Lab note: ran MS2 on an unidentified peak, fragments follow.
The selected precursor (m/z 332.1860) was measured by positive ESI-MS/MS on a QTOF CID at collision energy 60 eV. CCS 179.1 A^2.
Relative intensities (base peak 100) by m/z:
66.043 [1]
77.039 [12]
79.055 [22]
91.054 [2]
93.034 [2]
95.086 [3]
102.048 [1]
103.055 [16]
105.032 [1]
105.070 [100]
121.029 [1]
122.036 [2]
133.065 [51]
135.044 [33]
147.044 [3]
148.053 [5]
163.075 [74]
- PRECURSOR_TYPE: [M+H]+
- Neutral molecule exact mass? 331.1784
- Precursor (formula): C19H26NO4+
- MS2 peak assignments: 163.075 C10H11O2+, 133.065 C9H9O+, 105.070 C8H9+
- Fragment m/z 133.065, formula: C9H9O+
- Neutral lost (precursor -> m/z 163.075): C9H15NO2
- Identify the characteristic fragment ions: 77.039 = phenyl
- From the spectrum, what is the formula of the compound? C19H25NO4
- Rings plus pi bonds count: 8
- Anyone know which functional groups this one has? amide, benzene ring
- Report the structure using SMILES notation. CC(C)(C(=O)NCC12CCCC1OCC2)c1ccc2c(c1)OCO2
